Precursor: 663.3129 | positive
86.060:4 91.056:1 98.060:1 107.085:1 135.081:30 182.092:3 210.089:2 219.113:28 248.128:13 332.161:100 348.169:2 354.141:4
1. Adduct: [2M+H]+
2. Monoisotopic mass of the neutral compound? 331.1532
3. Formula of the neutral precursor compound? C17H21N3O4
4. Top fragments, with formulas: 332.161 C17H22N3O4+, 248.128 C14H18NO3+, 135.081 C9H11O+, 86.060 C4H8NO+
5. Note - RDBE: 9
6. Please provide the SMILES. CCc1ccc(OCC(=O)N2CCOCC2c2nnc(C)o2)cc1
7. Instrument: Bruker timsTOF Pro 2
8. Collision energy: stepped 20/40/60 eV
9. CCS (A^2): 247.1
